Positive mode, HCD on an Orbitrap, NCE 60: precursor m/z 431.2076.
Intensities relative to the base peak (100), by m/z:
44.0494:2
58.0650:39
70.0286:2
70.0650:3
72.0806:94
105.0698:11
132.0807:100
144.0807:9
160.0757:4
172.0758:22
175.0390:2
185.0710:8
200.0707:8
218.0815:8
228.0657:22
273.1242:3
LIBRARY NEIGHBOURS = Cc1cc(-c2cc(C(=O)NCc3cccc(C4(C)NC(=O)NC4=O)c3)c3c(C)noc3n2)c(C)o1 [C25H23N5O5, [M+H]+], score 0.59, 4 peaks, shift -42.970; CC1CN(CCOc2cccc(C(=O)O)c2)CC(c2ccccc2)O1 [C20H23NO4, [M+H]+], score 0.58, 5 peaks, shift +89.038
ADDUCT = [M+H]+
CANDIDATE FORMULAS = C25H26N4O3 (-0.4 ppm), C21H30F3N2O2P (+1.5 ppm), C13H29F2N8O4P (-3.3 ppm); 68 CHNOPSFCl formulas within 5 ppm
FORMULA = C25H26N4O3
SMILES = Cc1c(C(O)=C2C(=O)C(=O)N(CCN(C)C)C2c2ccccc2)cnn1-c1ccccc1
